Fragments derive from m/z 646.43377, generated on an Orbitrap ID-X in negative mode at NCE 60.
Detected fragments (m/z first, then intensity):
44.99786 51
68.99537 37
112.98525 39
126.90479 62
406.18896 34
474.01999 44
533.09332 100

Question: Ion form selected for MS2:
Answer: [M+HCOO]-
Question: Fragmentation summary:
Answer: 44.99786 CHO2-
Question: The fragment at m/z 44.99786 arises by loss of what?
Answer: C36H59NO6
Question: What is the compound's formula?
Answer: C36H59NO6
Question: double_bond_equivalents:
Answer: 8
Question: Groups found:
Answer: ester, alcohol, primary amine, steroid-type tetracycle
Question: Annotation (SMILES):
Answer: C=C(C)C1CCC2(C(=O)OCC(N)(CO)CO)CCC3(C)C(CCC4C5(C)CCC(OC(C)=O)C(C)(C)C5CCC43C)C12
